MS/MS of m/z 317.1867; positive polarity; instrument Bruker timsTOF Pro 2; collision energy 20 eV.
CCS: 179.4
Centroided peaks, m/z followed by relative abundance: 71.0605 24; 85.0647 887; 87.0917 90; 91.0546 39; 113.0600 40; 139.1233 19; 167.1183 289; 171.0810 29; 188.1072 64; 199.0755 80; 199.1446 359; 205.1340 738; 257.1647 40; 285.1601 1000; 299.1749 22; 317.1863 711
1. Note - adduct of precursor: [M+H]+
2. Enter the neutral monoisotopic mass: 316.1787
3. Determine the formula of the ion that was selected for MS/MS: C18H25N2O3+
4. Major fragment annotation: 285.1601 C17H21N2O2+, 205.1340 C12H17N2O+, 199.1446 C10H19N2O2+, 167.1183 C9H15N2O+, 85.0647 C5H9O+
5. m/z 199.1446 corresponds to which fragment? C10H19N2O2+
6. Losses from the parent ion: CH4O (methanol) to 285.1601
7. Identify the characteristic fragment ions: 91.0546 = benzyl/tropylium
8. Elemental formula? C18H24N2O3
9. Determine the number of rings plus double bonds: 8
10. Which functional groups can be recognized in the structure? amide, methoxy, benzene ring, piperazine
11. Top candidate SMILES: COC1(C(=O)N2CCN(C(=O)Cc3ccccc3)CC2)CCC1
12. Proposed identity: 1-[4-(1-methoxycyclobutanecarbonyl)piperazin-1-yl]-2-phenylethan-1-one
